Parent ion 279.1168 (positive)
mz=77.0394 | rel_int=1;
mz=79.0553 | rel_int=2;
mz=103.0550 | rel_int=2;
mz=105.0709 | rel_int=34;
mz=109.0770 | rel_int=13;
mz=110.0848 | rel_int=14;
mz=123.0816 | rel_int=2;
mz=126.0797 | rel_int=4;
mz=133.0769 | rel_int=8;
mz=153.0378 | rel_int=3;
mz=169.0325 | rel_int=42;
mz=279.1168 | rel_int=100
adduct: [M+H]+
candidate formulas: C11H19FN2O3S (-1.9 ppm), C14H18N2O2S (+2.2 ppm), C6H14F4N6O2 (-6.9 ppm), C11H22N2O2S2 (-9.9 ppm); 28 CHNOPSFCl formulas within 10 ppm
formula: C14H18N2O2S
fragments: 169.0325 C8H9O2S+, 110.0848 C6H10N2+, 105.0709 C8H9+
smiles: CCc1ccc(S(=O)(=O)n2cc(C)nc2CC)cc1
instrument: Bruker timsTOF Pro 2
collision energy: 20 eV
ccs: 163.3
